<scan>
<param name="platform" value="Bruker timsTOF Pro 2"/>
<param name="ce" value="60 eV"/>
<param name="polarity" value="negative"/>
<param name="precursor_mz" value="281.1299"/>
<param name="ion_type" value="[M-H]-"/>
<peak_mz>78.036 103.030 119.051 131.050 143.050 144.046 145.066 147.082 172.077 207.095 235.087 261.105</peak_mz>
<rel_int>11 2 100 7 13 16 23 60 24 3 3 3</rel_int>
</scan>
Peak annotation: 172.077 C11H10NO-, 147.082 C10H11O-, 145.066 C10H9O-, 144.046 C9H6NO-, 119.051 C8H7O-. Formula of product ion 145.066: C10H9O-. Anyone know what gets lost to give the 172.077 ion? C6H7NO. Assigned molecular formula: C17H18N2O2. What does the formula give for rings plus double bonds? 10. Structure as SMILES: O=C(NCc1cccnc1)c1ccc2c(c1O)CCCC2.
